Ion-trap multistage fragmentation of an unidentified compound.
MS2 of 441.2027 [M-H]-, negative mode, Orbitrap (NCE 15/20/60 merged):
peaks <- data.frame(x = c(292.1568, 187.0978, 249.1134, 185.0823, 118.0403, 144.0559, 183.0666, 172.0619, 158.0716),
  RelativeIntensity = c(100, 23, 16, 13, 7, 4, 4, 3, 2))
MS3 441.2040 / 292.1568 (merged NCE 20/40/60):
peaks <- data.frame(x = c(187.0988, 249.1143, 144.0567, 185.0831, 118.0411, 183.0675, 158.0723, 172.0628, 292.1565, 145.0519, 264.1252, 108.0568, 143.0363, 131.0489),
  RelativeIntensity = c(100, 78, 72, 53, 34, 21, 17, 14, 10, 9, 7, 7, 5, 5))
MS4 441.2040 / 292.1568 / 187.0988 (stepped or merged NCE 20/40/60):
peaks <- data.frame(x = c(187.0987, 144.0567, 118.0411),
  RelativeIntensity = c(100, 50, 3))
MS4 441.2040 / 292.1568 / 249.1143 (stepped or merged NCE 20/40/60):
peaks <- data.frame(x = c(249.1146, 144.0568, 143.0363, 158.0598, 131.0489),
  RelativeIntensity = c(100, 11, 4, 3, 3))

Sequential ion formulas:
C25H25N6O2-, minus C8H7NO2 gives C17H18N5-, minus C7H7N gives C10H11N4-
C25H25N6O2-, minus C8H7NO2 gives C17H18N5-, minus C2H5N gives C15H13N4-
{"formula": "C25H26N6O2", "class": "Benzenoids > Benzene and substituted derivatives", "smiles": "COc1ccc(NC(=O)N2CCC3(C2)Nc2cccnc2N=C3NCc2ccccc2)cc1"}
